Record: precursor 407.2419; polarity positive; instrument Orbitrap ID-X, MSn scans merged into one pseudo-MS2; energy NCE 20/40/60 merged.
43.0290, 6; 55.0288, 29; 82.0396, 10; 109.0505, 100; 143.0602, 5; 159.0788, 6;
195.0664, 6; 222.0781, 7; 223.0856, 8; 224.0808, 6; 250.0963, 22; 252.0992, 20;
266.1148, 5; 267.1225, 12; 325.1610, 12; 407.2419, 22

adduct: [M]+
candidate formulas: C14H30F5N7O (-1.8 ppm), C22H29N7O (-2.2 ppm), C16H34ClN7O3 (+3.2 ppm), C16H33F4N3O4 (+4.2 ppm); 23 CHNOPSFCl formulas within 5 ppm
formula: C22H29N7O
class: Organoheterocyclic compounds > Oxazinanes > Morpholines
smiles: Cc1cc(N2CCOCC2)ccc1Nc1nc(NC2CCCCC2)c2[nH]cnc2n1
